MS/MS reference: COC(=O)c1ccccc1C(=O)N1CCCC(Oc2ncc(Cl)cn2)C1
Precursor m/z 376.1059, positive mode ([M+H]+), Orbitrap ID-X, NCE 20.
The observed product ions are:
{"mz_values": [163.0387, 246.1123, 214.0861, 344.0792],
 "intensity_values": [100, 56, 6, 5]}
